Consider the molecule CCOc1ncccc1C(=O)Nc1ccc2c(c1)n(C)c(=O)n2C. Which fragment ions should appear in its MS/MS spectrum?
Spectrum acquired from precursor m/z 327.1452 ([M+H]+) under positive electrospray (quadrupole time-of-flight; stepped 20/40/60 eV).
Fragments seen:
30-100%: 94.0290; 122.0241; 150.0557; 327.1457. 5-30%: 178.0981; 281.1035; 299.1140. 0-5%: 66.0341; 80.0496; 118.0531; 124.0382; 161.0716; 163.0744; 266.0800; 309.1344.
